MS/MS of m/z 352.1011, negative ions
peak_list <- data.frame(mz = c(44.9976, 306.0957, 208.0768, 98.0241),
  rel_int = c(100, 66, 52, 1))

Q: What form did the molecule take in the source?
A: [M+HCOO]-
Q: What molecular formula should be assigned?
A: C16H18FNO2S
Q: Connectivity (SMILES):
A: CC(O)(CNC(=O)Cc1ccc(F)cc1)Cc1ccsc1
Q: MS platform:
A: Orbitrap ID-X
Q: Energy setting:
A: NCE 20
